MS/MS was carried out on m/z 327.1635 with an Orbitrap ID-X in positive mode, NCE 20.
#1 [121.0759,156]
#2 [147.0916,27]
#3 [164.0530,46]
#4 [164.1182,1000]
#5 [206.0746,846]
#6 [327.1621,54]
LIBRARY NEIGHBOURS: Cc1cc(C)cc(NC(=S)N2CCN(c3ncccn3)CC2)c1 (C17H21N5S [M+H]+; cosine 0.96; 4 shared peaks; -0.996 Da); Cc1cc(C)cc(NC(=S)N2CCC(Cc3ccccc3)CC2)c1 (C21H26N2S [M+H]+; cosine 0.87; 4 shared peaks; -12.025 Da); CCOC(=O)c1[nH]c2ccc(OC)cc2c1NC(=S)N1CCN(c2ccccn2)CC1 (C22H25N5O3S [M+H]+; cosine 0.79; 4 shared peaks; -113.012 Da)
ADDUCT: [M+H]+
CANDIDATE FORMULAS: C18H22N4S (-0.9 ppm), C14H25ClF2N2O2 (-3.2 ppm), C17H26O4S (+3.2 ppm), C15H28F2OS2 (+3.9 ppm), C15H29ClFO2P (-4.7 ppm); 18 CHNOPSFCl formulas within 5 ppm
FORMULA: C18H22N4S
FRAGMENTS: 206.0746 C10H12N3S+; 164.1182 C9H14N3+; 164.0530 C9H10NS+; 121.0759 C7H9N2+
SMILES: Cc1ccc(NC(=S)N2CCN(c3ccccn3)CC2)c(C)c1
NAME: N-(2,4-dimethylphenyl)-4-pyridin-2-ylpiperazine-1-carbothioamide
